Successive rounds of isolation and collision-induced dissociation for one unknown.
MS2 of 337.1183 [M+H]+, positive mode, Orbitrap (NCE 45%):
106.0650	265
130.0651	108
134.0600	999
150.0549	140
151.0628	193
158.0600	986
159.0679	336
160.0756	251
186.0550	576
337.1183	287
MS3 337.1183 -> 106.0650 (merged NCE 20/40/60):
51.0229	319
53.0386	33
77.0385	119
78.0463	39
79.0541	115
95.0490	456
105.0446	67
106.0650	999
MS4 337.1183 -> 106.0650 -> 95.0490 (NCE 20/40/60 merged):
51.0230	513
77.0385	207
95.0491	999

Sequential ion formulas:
C19H17N2O4+ -(C12H9NO4)-> C7H8N+
1. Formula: C19H16N2O4
2. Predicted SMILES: Cn1c(=O)cc(C(=O)Nc2ccc3c(c2)OCCO3)c2ccccc21
3. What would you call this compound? CeMMEC13
